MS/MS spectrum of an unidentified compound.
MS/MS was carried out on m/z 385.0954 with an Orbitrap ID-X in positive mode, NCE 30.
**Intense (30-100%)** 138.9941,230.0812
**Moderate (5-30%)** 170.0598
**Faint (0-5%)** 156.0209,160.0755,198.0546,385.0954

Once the [M+H]+ adduct is accounted for, M = 385.0954 - 1.0073 = 384.0881 Da.
Elemental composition C20H17ClN2O4 (+1.1 ppm, RDBE 13), picked from 90 formulas within 5 ppm.
Here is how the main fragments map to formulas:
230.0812 C13H12NO3+, loss of C7H6ClNO
170.0598 C11H8NO+, loss of C9H10ClNO3
138.9941 C7H4ClO+, loss of C13H14N2O3
These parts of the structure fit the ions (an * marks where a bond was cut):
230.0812 *C(Cc1cc(=O)[nH]c2ccccc12)C(=O)OC
170.0598 *C(*)Cc1cc(=O)[nH]c2ccccc12
138.9941 *C(=O)c1ccc(Cl)cc1
What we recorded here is Rebamipide methyl ester, with formula C20H17ClN2O4 and SMILES c1cc(Cl)ccc1C(=O)NC(Cc1cc(=O)[nH]c2ccccc12)C(=O)OC.
